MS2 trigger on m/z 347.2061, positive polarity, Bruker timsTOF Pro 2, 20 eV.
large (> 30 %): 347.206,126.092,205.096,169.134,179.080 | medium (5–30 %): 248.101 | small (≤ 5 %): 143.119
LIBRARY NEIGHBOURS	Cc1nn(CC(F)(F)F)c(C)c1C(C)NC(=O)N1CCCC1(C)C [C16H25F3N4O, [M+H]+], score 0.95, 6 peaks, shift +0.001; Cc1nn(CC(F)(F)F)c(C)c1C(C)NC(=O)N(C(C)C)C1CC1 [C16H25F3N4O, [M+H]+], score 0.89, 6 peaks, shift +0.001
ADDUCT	[M+H]+
NEUTRAL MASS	346.1980
CANDIDATE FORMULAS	C17H30O7 (-1.0 ppm), C13H26F4N4O2 (-1.1 ppm), C16H25F3N4O (+2.2 ppm), C10H28ClFN8O2 (-5.6 ppm); 30 CHNOPSFCl formulas within 10 ppm
FORMULA	C16H25F3N4O
PRECURSOR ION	C16H26F3N4O+
FRAGMENTS	205.096 C9H12F3N2+; 169.134 C9H17N2O+; 126.092 C7H12NO+
SMILES	Cc1nn(CC(F)(F)F)c(C)c1C(C)NC(=O)N1CCCCCC1
